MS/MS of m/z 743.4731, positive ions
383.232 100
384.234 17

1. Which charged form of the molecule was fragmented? [2M+Na]+
2. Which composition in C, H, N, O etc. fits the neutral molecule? C21H32N2O3
3. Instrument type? Bruker timsTOF Pro 2
4. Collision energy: 20/40/60 eV combined
5. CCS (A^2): 276.7
